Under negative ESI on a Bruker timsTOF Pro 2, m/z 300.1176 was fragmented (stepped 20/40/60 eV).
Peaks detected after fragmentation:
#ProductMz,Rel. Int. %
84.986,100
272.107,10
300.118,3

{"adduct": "[M-H]-", "formula": "C16H19N3OS", "rdbe": "9", "groups": "amide; benzene ring", "smiles": "CC(C)C1CC(CNC(=O)c2cnns2)c2ccccc21", "name": "N-{[(1R,3S)-3-(propan-2-yl)-2,3-dihydro-1H-inden-1-yl]methyl}-1,2,3-thiadiazole-5-carboxamide"}
